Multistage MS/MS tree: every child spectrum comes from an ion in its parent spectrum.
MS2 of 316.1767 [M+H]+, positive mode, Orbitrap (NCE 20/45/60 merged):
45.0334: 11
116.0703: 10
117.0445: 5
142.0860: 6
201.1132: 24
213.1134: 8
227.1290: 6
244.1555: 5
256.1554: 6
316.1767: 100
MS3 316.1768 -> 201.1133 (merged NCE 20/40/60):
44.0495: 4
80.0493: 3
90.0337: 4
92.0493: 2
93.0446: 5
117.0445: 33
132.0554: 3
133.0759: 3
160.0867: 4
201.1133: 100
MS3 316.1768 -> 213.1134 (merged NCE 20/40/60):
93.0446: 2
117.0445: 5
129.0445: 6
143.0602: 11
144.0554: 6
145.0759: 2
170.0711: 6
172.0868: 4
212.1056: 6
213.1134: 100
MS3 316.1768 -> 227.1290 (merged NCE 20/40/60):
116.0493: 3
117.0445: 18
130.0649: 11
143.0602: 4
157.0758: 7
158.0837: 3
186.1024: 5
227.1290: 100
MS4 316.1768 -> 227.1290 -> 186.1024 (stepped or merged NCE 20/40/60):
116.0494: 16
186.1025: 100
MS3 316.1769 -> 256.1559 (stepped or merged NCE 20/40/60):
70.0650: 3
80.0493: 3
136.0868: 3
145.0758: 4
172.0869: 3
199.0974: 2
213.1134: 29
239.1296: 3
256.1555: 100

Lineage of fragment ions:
C16H22N5O2+ -(C5H9NO2)-> C11H13N4+
C16H22N5O2+ -(C4H9NO2)-> C12H13N4+
C16H22N5O2+ -(C3H7NO2)-> C13H15N4+ -(C2H3N)-> C11H12N3+
C16H22N5O2+ -(C2H4O2)-> C14H18N5+
What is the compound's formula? C16H21N5O2
Top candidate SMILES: COCC(=O)N1CCN(c2cc(-n3cccc3)nc(C)n2)CC1
